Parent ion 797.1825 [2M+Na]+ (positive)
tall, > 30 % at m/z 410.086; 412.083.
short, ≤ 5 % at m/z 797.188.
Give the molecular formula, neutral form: C17H17ClF3N3O2. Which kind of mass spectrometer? Bruker timsTOF Pro 2. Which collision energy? 20 eV. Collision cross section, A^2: 286.4.
